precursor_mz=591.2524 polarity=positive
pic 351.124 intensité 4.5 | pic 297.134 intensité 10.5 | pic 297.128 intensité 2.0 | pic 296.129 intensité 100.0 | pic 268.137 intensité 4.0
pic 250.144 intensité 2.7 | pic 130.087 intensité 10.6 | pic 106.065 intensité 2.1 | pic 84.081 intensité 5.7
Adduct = [2M+H]+
Formula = C15H18FNO4
Groups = carboxylic acid; amide; methoxy; benzene ring; pyrrolidine; aryl fluoride
Smiles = COc1ccc(CC(=O)N2CCC(C)(C(=O)O)C2)cc1F
Instrument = Bruker timsTOF Pro 2
Collision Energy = 40 eV
Ccs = 228.1
